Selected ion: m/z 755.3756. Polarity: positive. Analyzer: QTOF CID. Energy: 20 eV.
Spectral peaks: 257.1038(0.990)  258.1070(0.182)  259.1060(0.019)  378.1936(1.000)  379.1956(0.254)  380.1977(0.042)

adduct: [2M+H]+
formula: C21H23N5O2
smiles: c1cc(C(=O)N(C)CC(=O)Nc2cccc(C)c2C)ccc1Cn1cncn1
